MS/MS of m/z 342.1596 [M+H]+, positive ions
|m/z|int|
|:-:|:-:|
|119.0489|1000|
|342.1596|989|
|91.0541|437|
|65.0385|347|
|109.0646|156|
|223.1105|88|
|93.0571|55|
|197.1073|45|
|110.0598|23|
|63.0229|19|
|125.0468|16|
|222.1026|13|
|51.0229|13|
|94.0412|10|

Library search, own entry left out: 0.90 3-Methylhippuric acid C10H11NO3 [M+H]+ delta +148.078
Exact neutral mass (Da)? 341.1528
Proposed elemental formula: C22H19N3O
The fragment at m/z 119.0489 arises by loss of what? C14H13N3
Resolved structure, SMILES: Cc1cccc(C(=O)Nc2c(-c3ccccc3)nc3cc(C)ccn23)c1
Structure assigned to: 3-methyl-N-{7-methyl-2-phenylimidazo[1,2-a]pyridin-3-yl}benzamide
MS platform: Orbitrap ID-X, MSn scans merged into one pseudo-MS2
Which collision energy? stepped or merged NCE 20/40/45/60
